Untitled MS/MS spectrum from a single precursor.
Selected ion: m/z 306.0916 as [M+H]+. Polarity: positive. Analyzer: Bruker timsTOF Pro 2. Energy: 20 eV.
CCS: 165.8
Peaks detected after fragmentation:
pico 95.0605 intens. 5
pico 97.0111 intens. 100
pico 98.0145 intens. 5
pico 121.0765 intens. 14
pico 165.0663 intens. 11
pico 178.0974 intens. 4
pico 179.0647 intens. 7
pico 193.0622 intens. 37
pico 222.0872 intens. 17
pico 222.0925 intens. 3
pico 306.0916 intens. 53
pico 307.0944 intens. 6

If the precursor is [M+H]+, then M = 306.0916 - 1.0073 = 305.0843 Da.
Accurate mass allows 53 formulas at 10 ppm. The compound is C14H15N3O3S (+3.0 ppm, 9 rings plus double bonds).
Diagnostic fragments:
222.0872 C10H12N3O3+, loss of C4H4S
193.0622 C9H9N2O3+, loss of C5H7NS
178.0974 C9H12N3O+, loss of C5H4O2S
165.0663 C8H9N2O2+, loss of C6H7NOS
121.0765 C7H9N2+, loss of C7H7NO3S
97.0111 C5H5S+, loss of C9H11N3O3
95.0605 C5H7N2+, loss of C9H9NO3S
Identified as Cn1cc(C2C(C(=O)O)CC(=O)N2Cc2ccsc2)cn1 (molecular formula C14H15N3O3S).
